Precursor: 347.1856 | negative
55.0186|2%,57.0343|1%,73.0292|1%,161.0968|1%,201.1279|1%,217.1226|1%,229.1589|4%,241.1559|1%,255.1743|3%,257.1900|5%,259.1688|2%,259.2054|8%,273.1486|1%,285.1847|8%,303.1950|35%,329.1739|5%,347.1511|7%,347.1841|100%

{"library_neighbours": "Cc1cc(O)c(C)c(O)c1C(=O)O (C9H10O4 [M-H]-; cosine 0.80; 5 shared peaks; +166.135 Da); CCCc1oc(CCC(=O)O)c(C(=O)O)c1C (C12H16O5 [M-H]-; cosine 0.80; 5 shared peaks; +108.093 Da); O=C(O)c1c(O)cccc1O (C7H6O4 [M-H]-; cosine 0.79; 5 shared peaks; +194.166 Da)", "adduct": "[M-H]-", "formula": "C20H28O5", "fragments": "303.1950 C19H27O3-, 285.1847 C19H25O2-, 259.2054 C18H27O-", "class": "Lipids and lipid-like molecules > Prenol lipids > Diterpenoids", "np_class": "Terpenoids / Diterpenoids / Gibberellins", "groups": "carboxylic acid; alcohol", "name": "Gibberellin A14", "smiles": "C=C1CC23CC1CCC2C1(C)CCC(O)C(C)(C(=O)O)C1C3C(=O)O", "instrument": "Orbitrap ID-X", "collision_energy": "merged NCE 20/45/60"}
